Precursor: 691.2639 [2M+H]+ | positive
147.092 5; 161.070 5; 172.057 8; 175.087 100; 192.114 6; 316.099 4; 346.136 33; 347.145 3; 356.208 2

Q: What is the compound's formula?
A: C18H17F2N3O2
Q: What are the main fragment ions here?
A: 346.136 C18H18F2N3O2+
Q: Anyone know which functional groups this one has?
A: amide; lactam; benzene ring; pyridine; aryl fluoride
Q: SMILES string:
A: CN1C(=O)CC(NC(=O)Cc2c(F)cccc2F)C1c1cccnc1
Q: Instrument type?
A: Bruker timsTOF Pro 2
Q: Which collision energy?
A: 60 eV
Q: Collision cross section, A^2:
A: 256.6
